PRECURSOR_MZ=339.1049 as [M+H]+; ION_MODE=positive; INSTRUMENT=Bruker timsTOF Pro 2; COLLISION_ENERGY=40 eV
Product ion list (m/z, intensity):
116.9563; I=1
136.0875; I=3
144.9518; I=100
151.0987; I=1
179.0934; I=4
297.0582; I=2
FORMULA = C15H19ClN4OS
SMILES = CC(C)n1cnnc1C1CCN(C(=O)c2sccc2Cl)CC1
